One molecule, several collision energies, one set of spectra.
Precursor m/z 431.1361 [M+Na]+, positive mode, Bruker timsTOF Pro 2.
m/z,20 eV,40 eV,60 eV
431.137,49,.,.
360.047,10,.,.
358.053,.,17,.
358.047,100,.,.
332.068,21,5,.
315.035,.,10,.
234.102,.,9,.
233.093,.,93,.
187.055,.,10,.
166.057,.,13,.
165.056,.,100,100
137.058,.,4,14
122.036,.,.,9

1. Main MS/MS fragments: 358.047 C14H13N3NaO5S+, 332.068 C13H15N3NaO4S+
2. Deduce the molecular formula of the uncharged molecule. C18H24N4O5S
3. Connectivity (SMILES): COc1cc(OC)cc(-c2nnc(SC(C)C(=O)NC(=O)NC(C)(C)C)o2)c1
